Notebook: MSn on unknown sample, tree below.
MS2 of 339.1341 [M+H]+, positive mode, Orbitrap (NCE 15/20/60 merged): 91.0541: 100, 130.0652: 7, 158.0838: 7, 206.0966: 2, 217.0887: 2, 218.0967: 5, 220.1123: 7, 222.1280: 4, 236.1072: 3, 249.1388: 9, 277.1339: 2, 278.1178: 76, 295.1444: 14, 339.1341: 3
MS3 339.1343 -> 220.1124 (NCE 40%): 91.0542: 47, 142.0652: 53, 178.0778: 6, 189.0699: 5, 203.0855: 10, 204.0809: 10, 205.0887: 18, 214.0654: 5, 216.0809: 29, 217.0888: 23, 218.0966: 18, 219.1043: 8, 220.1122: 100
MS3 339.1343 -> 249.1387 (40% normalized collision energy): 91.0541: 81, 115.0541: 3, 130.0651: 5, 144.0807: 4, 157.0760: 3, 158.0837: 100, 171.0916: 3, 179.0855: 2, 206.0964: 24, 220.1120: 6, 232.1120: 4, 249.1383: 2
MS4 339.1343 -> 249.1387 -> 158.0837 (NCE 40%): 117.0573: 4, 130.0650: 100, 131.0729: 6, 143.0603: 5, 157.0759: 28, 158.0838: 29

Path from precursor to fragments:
C19H19N2O4+ -(C2H2O4)-> C17H17N2+ -(C7H7)-> C10H10N2+
1. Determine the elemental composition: C19H18N2O4
2. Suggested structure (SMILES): O=C(NC(Cc1c[nH]c2ccccc12)C(=O)O)OCc1ccccc1
